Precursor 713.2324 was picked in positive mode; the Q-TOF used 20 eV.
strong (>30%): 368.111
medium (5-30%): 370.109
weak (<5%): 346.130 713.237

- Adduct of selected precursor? [2M+Na]+
- What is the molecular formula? C16H21F2NO3S
